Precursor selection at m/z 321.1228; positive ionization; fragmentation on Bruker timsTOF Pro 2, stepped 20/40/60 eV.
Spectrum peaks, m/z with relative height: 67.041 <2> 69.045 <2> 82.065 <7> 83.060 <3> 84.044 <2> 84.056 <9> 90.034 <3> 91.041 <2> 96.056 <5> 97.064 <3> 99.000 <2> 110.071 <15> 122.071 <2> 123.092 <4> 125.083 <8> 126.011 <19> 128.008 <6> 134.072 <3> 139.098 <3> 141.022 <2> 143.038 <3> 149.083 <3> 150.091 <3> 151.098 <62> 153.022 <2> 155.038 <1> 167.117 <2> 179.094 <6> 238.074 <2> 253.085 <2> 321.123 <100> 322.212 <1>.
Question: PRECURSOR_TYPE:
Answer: [M+H]+
Question: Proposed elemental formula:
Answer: C14H17ClN6O
Question: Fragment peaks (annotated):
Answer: 151.098 C7H11N4+, 126.011 C6H5ClN+, 110.071 C5H8N3+
Question: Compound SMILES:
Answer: Cc1nnc2n1CC(C(=O)NCc1ccc(Cl)cn1)N(C)C2
